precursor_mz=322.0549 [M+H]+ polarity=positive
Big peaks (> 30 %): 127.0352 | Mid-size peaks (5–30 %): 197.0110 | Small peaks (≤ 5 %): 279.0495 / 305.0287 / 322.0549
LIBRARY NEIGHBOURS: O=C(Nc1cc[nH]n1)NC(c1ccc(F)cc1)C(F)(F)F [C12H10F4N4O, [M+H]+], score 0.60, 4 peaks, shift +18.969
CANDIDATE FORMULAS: C13H6F3N5O2 (+0.8 ppm), C15H10ClF2N3O (-1.3 ppm), C12H13F2NO5S (-2.0 ppm), C16H8FN5S (-2.6 ppm), C10H19Cl2FNO3P (+3.9 ppm); 38 CHNOPSFCl formulas within 5 ppm
FORMULA: C15H10ClF2N3O
FRAGMENTS: 127.0352 C7H5F2+
SMILES: O=C(NCc1ccc(F)cc1F)c1cn2cc(Cl)ccc2n1
NAME: 6-CHLORO-N-[(2,4-DIFLUOROPHENYL)METHYL]IMIDAZO[1,2-A]PYRIDINE-2-CARBOXAMIDE
INSTRUMENT: Orbitrap ID-X
COLLISION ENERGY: NCE 30
